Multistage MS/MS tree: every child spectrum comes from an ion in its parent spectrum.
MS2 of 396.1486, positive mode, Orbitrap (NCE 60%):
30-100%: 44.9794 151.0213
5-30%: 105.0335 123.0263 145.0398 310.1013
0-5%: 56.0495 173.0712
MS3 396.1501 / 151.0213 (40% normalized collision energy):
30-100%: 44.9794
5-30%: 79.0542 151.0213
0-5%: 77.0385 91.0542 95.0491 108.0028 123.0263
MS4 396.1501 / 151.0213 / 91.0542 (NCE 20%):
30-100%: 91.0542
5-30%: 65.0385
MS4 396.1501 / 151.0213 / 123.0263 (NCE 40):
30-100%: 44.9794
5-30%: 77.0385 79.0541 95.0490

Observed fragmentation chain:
C20H22N5O2S+, minus C12H15N5O gives C8H7OS+, minus COS gives C7H7+
C20H22N5O2S+, minus C12H15N5O gives C8H7OS+, minus CO gives C7H7S+
ADDUCT: [M+H]+
FORMULA: C20H21N5O2S
SMILES: CSc1ccccc1C(=O)N1CCN(c2ccc3nnn(C)c(=O)c3c2)CC1
NAME: 3-methyl-6-{4-[2-(methylsulfanyl)benzoyl]piperazin-1-yl}-3,4-dihydro-1,2,3-benzotriazin-4-one
